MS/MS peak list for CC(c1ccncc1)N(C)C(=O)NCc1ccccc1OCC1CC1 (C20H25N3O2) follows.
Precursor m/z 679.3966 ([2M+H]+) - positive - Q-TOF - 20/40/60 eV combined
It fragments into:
(106.066) 3 C7H8N+
(107.049) 4 C7H7O+
(119.050) 4 C8H7O+
(133.065) 6 C9H9O+
(135.092) 13 C8H11N2+
(161.096) 9 C11H13O+
(180.114) 8 C9H14N3O+
(286.154) 12 C16H20N3O2+
(340.202) 100 C20H26N3O2+
